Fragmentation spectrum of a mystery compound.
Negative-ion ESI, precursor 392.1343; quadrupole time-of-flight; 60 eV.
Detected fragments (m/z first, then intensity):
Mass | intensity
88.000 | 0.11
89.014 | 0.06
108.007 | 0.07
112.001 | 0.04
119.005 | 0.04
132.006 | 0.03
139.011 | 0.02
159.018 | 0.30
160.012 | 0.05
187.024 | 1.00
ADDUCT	[M-H]-
FORMULA	C18H18F3N5O2
SMILES	CC(C)C(Nc1ccc2nnc(C(F)(F)F)n2n1)c1ccc2c(c1)OCCO2
